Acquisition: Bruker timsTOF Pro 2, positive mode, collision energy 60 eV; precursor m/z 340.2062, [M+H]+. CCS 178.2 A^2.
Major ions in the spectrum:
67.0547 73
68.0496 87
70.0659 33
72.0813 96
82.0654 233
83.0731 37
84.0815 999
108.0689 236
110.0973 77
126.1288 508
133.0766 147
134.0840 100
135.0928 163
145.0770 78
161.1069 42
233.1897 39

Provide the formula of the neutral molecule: C17H29N3O2S
Candidate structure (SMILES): CCCS(=O)(=O)Nc1cccc(NC2CCN(C(C)C)CC2)c1
